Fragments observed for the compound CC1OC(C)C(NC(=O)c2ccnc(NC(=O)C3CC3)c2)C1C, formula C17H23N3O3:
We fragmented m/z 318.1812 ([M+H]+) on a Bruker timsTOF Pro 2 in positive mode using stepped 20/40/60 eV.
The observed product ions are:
MZ = [318.1816, 250.1558, 189.0672, 138.0672, 262.1196, 300.1714, 194.0935, 244.1089, 121.0410, 206.0934, 274.1555, 176.0834, 162.0695, 188.0830, 94.0533, 161.0721, 97.0658, 206.1298, 95.0609]
ab = [100, 22, 14, 13, 11, 11, 9, 7, 6, 5, 4, 4, 4, 3, 3, 3, 3, 3, 2]
ann = ["C17H24N3O3+", "C13H20N3O2+", "C10H9N2O2+", "C6H8N3O+", "C13H16N3O3+", "C17H22N3O2+", "C9H12N3O2+", "C13H14N3O2+", "C6H5N2O+", "C10H12N3O2+", "C15H20N3O2+", "C9H10N3O+", "", "C10H10N3O+", "C5H6N2+", "C9H9N2O+", "C6H9O+", "C11H16N3O+", "C5H7N2+"]
CCS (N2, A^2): 187.6
